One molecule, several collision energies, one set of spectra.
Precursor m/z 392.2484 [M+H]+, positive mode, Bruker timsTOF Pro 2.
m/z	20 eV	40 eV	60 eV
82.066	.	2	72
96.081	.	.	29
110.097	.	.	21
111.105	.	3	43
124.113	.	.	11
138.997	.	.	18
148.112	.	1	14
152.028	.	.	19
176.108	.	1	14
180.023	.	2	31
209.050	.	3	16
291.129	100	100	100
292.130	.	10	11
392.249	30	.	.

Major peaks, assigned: 291.129 C14H19N4OS+, 209.050 C8H9N4OS+, 180.023 C7H6N3OS+, 152.028 C6H6N3S+, 148.112 C10H14N+, 124.113 C8H14N+, 111.105 C7H13N+, 110.097 C7H12N+. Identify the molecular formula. C20H33N5OS. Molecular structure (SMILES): CCN(CCC1CCN(Cc2cc(=O)n3nc(C)sc3n2)CC1)CC(C)C.
